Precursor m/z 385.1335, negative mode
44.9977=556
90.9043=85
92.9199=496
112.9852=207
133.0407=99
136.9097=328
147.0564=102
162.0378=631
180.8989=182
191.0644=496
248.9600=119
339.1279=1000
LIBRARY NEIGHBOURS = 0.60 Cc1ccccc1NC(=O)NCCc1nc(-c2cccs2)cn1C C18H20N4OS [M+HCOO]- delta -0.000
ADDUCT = [M+HCOO]-
FORMULA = C18H20N4OS
PRECURSOR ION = C19H21N4O3S-
FRAGMENTS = 339.1279 C18H19N4OS-, 191.0644 C10H11N2S-, 162.0378 C9H8NS-, 147.0564 C8H7N2O-, 133.0407 C7H5N2O-
SMILES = Cc1ccc(C)c2sc(N(C)CC(=O)NCc3cccnc3)nc12
INSTRUMENT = Orbitrap ID-X, MSn scans merged into one pseudo-MS2
COLLISION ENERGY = NCE 15/20/40/60 merged
